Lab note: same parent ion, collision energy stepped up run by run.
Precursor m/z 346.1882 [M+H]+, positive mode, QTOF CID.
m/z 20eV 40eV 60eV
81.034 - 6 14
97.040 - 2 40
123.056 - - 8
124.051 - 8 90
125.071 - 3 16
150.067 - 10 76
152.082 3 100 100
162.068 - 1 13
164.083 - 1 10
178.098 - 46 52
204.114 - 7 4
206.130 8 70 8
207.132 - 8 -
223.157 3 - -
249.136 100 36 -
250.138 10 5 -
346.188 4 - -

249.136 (C12H17N4O2+) is most intense at low collision energy but is overtaken by 152.082 (C7H10N3O+) at high collision energy.
Peak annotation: 249.136 C12H17N4O2+, 206.130 C11H16N3O+, 178.098 C9H12N3O+, 164.083 C8H10N3O+, 162.068 C8H8N3O+, 152.082 C7H10N3O+, 150.067 C7H8N3O+, 125.071 C6H9N2O+. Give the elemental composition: C17H23N5O3. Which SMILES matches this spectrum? CCn1ccnc(N2CCC(NC(=O)NCc3ccoc3)CC2)c1=O.
